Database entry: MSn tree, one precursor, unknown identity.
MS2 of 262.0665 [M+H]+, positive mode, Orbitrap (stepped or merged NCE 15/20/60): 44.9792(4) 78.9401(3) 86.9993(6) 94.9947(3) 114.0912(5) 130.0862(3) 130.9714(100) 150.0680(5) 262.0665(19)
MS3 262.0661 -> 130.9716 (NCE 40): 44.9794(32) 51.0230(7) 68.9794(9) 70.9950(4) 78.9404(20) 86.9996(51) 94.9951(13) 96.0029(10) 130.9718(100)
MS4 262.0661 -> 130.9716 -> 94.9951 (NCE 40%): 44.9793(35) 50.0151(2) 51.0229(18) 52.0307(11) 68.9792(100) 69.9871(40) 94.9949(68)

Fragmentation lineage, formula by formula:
C11H17ClNO2S+ -(C6H13NO2)-> C5H4ClS+ -(ClH)-> C5H3S+
Q: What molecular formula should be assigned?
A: C11H16ClNO2S
Q: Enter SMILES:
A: CCN(CCCC(=O)O)Cc1ccc(Cl)s1
